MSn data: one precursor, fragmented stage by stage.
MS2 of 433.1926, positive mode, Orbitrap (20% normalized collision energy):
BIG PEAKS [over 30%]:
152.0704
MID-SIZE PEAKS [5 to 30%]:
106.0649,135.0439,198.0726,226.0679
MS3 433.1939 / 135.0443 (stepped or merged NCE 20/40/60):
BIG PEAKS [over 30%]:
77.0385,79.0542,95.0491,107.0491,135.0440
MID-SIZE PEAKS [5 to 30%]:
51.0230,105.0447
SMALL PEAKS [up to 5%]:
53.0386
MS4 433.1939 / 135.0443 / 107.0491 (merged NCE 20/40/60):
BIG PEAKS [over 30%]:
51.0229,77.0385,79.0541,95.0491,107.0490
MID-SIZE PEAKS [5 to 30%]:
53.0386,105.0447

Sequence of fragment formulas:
C23H27F2N2O4+, minus C15H20F2N2O2 gives C8H7O2+, minus CO gives C7H7O+
Adduct: [M+H]+
Formula: C23H26F2N2O4
Smiles: CC(NC(=O)Cc1cc(F)cc(F)c1)C(=O)NC(C(=O)OC(C)(C)C)c1ccccc1
Name: dapt
